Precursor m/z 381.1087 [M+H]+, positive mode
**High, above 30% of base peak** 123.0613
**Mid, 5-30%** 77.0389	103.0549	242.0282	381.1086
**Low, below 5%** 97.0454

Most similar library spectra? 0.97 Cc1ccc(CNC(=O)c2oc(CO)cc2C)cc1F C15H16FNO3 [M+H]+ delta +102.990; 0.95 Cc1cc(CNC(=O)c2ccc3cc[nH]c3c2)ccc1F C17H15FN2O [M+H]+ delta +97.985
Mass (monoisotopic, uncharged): 380.1006
Give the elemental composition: C18H18F2N2O3S
In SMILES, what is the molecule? Cc1ccc(CNC(=O)c2ccc(F)c(S(=O)(=O)N3CCC3)c2)cc1F
Instrument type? Bruker timsTOF Pro 2
CE: stepped 20/40/60 eV
Collision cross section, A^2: 194.2
